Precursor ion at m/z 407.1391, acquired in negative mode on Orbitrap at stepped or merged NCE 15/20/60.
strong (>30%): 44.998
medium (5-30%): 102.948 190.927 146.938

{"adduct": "[M+HCOO]-", "neutral_mass": "362.1413", "candidate_formulas": "C17H22N4O3S (-1.0 ppm), C10H25ClFN6O3P (+2.9 ppm), C17H20ClFN6 (-3.6 ppm); 46 CHNOPSFCl formulas within 5 ppm", "formula": "C17H22N4O3S", "smiles": "CCC(=O)NCc1ccc(-c2noc(C3CCN(C(C)=O)CC3)n2)s1", "name": "N-({5-[5-(1-ACETYLPIPERIDIN-4-YL)-1,2,4-OXADIAZOL-3-YL]THIOPHEN-2-YL}METHYL)PROPANAMIDE"}
